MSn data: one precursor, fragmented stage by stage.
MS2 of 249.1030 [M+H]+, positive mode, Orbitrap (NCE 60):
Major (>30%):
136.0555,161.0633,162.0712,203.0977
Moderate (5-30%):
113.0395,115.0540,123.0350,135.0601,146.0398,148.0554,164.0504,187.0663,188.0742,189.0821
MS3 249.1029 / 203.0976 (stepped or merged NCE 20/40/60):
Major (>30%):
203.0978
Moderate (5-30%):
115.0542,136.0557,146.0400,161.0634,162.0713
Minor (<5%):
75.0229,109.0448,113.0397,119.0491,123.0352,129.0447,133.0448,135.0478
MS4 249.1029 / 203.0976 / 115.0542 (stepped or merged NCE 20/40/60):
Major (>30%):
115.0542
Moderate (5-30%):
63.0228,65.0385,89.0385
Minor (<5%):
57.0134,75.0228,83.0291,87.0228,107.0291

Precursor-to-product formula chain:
C13H14FN2O2+, minus CH2O2 gives C12H12FN2+
formula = C13H13FN2O2
smiles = Cc1nn(-c2ccc(F)cc2)c(C)c1CC(=O)O
